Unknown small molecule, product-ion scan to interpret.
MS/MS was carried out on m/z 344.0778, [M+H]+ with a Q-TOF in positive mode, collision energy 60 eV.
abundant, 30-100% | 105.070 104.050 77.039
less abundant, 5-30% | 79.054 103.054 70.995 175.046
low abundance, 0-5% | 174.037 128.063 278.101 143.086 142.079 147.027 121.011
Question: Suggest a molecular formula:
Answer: C18H17NO2S2
Question: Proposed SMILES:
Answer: Cc1cccc(CS(=O)(=O)Cc2csc(-c3ccccc3)n2)c1
